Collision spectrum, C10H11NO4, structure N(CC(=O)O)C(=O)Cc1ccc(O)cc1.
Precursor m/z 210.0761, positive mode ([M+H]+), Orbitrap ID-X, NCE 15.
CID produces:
ions = [(76.039, 100, "C2H6NO2+"), (107.049, 91, "C7H7O+"), (210.076, 5, "C10H12NO4+"), (136.075, 4, "C8H10NO+")]
